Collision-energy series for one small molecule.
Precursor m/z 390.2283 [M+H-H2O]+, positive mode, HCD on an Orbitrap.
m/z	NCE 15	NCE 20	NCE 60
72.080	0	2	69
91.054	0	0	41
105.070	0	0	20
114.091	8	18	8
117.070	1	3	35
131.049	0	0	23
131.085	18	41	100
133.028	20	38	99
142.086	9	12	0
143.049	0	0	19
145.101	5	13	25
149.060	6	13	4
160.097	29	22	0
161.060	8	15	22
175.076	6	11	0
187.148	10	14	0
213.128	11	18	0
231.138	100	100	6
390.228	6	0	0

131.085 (C10H11+) becomes the base peak at high energy, while 231.138 (C15H19O2+) holds that role at low energy.
{"fragments": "231.138 C15H19O2+, 213.128 C15H17O+, 187.148 C14H19+, 175.076 C11H11O2+, 161.060 C10H9O2+, 160.097 C7H14NO3+, 149.060 C9H9O2+, 145.101 C11H13+", "formula": "C22H33NO6", "class": "Organoheterocyclic compounds > Naphthofurans", "smiles": "CC(=O)NC(C(=O)OC1CCC(C)(C)C2CC=C3C(=O)OCC3(O)C12C)C(C)C", "name": "Berkedrimane B", "reported_from": "Penicillium solitum"}
